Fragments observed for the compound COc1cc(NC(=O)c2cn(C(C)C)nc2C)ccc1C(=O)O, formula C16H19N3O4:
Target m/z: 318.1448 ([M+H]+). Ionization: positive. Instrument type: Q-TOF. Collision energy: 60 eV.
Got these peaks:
strong (>30%): 107.0370 [C6H5NO+] 109.0401 [C5H5N2O+] 150.0555 [C8H8NO2+]
medium (5-30%): 79.0420 92.0498 [C6H6N+] 94.0653 [C6H8N+] 120.0449 [C7H6NO+] 135.0322 [C7H5NO2+]
